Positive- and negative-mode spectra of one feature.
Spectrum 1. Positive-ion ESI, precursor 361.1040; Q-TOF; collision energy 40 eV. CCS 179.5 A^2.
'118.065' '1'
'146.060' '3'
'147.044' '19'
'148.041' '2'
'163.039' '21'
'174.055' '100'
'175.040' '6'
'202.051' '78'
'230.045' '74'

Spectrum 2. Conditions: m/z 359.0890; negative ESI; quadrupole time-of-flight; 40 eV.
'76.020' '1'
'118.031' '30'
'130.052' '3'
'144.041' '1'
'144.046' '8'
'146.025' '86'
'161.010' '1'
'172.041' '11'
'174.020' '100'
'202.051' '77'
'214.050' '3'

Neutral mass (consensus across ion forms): 360.0967 from 361.1040 as [M+H]+; 360.0963 from 359.0890 as [M-H]-
Formula: C17H16N2O7
Fragments: from the [M+H]+ precursor, 230.045 C12H8NO4+, 202.051 C11H8NO3+, 174.055 C10H8NO2+, 146.060 C9H8NO+
Smiles: O=C(O)C1CN(C(=O)c2ncoc2-c2ccc3c(c2)OCCO3)CCO1
